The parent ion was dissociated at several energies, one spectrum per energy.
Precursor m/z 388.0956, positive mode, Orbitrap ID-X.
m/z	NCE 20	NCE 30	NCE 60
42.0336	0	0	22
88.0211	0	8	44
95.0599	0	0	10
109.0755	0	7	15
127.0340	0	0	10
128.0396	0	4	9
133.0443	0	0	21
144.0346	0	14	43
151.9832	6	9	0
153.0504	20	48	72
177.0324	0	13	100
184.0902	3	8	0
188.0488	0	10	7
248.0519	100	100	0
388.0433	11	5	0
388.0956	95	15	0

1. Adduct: [M+H]+
2. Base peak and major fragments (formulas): 188.0488 C6H10N3O2S+; 153.0504 C9H7F2+; 133.0443 C9H6F+; 88.0211 C3H6NS+; 42.0336 C2H4N+
3. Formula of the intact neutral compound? C16H19F2N3O2S2
4. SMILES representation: O=S(=O)(c1cn(C)c(C)n1)N1CCSC(c2cc(F)ccc2F)CC1
